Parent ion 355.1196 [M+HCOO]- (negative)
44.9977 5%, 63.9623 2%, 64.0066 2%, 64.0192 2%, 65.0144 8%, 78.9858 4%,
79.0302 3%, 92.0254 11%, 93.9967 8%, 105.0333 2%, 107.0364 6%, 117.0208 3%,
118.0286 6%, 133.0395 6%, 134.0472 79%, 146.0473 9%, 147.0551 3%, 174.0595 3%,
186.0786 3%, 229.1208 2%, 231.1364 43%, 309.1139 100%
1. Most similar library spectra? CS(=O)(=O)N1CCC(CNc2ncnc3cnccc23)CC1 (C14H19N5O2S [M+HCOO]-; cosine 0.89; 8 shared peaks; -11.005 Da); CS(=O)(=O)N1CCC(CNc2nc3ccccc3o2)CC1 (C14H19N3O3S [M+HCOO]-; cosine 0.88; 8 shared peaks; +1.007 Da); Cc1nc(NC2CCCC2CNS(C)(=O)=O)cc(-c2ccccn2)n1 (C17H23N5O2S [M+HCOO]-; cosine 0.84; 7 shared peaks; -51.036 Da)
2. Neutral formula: C12H18N6O2S
3. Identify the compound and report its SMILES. CS(=O)(=O)N1CCC(CNc2ncnc3[nH]ncc23)CC1
4. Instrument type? Orbitrap ID-X, MSn scans merged into one pseudo-MS2
5. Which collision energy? NCE 15/20/40/60 merged
